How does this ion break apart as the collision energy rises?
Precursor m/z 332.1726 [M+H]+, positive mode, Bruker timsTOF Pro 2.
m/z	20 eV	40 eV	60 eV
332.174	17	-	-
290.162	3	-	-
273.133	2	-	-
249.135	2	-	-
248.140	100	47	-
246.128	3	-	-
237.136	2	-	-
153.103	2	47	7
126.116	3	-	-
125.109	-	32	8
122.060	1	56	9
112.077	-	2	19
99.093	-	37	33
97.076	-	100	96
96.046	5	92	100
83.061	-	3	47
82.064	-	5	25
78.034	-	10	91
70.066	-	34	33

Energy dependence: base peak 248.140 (C13H18N3O2+) at low CE -> 96.046 (C5H6NO+) at high CE.
Predicted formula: C16H21N5O3
Structure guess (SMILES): Cc1nc(CN2CCN(C(=O)C(C)Oc3cccnc3)CC2)no1
Compound: 1-{4-[(5-methyl-1,2,4-oxadiazol-3-yl)methyl]piperazin-1-yl}-2-(pyridin-3-yloxy)propan-1-one
